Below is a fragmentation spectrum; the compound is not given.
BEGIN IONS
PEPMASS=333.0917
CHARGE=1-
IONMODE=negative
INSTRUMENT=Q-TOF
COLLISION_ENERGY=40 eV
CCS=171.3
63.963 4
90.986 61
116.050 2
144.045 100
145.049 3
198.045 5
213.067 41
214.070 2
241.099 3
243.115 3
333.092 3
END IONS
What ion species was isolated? [M-H]-. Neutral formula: C16H18N2O4S. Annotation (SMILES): CC1CCS(=O)(=O)CCN1C(=O)c1cccc2ccc(O)nc12.
